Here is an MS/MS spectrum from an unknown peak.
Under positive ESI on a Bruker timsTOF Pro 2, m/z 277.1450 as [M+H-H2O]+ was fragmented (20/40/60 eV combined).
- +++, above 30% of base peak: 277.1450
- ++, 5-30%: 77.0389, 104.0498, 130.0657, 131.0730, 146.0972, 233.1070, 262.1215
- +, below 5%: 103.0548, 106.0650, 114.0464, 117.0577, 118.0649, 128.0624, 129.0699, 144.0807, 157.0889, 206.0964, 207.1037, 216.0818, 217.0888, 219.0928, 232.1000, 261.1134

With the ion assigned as [M+H-H2O]+, the free molecule has mass 277.1450 + 17.0033 = 294.1483.
21 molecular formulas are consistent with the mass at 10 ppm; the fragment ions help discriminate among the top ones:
C17H18N4O +0.8 ppm, 100%
C14H19FN4O2 -3.1 ppm, 91%
C15H23N2O2P -4.8 ppm, 76%
C16H23ClN2O -5.4 ppm, 71%
Best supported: C17H18N4O, mass error +0.8 ppm, RDBE 11.
Peak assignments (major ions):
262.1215 C16H14N4+, loss of a methyl radical (CH3)
261.1134 C16H13N4+, loss of CH4
131.0730 C9H9N+, loss of C8H8N3
130.0657 C9H8N+, loss of C8H9N3
104.0498 C7H6N+, loss of C10H11N3
77.0389 C6H5+, loss of C11H12N4; phenyl
Each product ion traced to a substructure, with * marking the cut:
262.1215 *c1cccc(NC(C)c2cn(-c3ccccc3)nn2)c1
261.1134 *c1cccc(NC(C)c2cn(-c3ccccc3)nn2)c1
131.0730 *Cc1cccc(NC(*)C)c1
130.0657 *Cc1cccc(NC(*)C)c1
The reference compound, CC(Nc1cccc(CO)c1)c1cn(-c2ccccc2)nn1, has the formula C17H18N4O.
